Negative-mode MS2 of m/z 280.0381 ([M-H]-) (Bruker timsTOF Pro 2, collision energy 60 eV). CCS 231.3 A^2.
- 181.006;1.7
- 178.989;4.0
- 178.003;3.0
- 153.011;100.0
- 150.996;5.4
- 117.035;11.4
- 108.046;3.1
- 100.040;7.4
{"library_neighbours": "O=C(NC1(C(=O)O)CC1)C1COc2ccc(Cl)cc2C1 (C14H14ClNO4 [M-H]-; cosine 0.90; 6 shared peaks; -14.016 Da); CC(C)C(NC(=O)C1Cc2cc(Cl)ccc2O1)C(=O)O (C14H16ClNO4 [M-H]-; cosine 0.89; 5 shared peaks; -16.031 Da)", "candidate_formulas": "C13H12ClNO4 (-0.4 ppm), C12H12FN3S2 (-1.0 ppm), C6H11F4N3O3S (-1.2 ppm); 42 CHNOPSFCl formulas within 10 ppm", "formula": "C13H12ClNO4", "smiles": "O=C(O)C1(NC(=O)C2Cc3cc(Cl)ccc3O2)CC1"}
